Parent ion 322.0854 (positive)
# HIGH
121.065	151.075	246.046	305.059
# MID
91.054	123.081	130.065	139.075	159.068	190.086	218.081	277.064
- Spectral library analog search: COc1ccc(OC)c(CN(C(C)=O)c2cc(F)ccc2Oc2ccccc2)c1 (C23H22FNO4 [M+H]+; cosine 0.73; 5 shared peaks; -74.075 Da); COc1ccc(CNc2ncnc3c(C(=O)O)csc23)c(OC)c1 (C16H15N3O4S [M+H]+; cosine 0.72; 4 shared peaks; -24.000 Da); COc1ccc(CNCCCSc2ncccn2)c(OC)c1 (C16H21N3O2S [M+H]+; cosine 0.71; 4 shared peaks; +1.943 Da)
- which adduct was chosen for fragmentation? [M+H]+
- Formulas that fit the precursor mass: C14H15N3O4S (-0.6 ppm), C10H18ClF2NO6 (-3.0 ppm), C13H13FN5O2P (-3.0 ppm), C9H18F3N3O2S2 (-3.5 ppm), C15H16FN3S2 (+3.6 ppm); 38 CHNOPSFCl formulas within 5 ppm
- Which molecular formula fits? C14H15N3O4S
- Annotate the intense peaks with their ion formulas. 305.059 C14H13N2O4S+, 246.046 C12H10N2O2S+, 121.065 C8H9O+
- Which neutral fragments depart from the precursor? H3N (ammonia) to 305.059
- Likely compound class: Diazines / Pyrimidines and pyrimidine derivatives
- Substructures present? amide, methoxy, benzene ring, pyrimidine
- In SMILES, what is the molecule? COc1ccc(OC)c(-c2cc(=O)[nH]c(=S)n2CC(N)=O)c1
- Instrument: Orbitrap ID-X, MSn scans merged into one pseudo-MS2
- CE: stepped or merged NCE 15/20/40/60
